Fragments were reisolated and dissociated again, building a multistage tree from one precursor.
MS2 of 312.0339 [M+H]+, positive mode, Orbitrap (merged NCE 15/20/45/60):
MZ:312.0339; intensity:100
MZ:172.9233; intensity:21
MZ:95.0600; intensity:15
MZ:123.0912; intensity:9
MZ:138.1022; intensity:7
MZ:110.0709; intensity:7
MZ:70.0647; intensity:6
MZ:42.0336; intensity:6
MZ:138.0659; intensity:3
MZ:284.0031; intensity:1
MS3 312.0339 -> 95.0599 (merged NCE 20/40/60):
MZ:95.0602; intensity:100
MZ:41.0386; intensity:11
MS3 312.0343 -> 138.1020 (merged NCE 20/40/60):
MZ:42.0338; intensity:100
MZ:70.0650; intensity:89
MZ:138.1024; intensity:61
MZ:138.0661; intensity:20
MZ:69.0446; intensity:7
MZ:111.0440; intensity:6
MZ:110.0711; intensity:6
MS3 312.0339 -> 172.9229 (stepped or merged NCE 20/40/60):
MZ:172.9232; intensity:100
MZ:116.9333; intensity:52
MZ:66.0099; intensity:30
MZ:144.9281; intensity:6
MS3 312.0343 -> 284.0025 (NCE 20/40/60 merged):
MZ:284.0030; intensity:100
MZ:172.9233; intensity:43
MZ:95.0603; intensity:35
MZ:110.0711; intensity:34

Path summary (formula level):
C12H15BrN3O2+ -(C7H8BrNO2)-> C5H7N2+
C12H15BrN3O2+ -(C5H3BrO2)-> C7H12N3+
C12H15BrN3O2+ -(C7H13N3)-> C5H2BrO2+
C12H15BrN3O2+ -(C2H4)-> C10H11BrN3O2+
Elemental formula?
C12H14BrN3O2
Putative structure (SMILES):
n1c(C)c(NC(=O)c2ccc(Br)o2)c(C)n1CC
